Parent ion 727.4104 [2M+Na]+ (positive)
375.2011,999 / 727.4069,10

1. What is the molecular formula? C17H28N4O4
2. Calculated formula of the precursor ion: C34H56N8NaO8+
3. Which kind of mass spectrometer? Bruker timsTOF Pro 2
4. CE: 20 eV
5. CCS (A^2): 270.2
